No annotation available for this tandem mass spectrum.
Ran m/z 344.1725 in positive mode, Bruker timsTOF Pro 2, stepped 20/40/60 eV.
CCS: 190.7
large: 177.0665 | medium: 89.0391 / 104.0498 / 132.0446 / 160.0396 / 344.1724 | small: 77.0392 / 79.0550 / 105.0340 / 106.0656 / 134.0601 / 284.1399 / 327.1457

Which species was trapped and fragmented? [M+H]+
What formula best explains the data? C17H21N5O3
Assigned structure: Cc1noc(C2CCN(C(=O)c3ccc(CNC(N)=O)cc3)CC2)n1
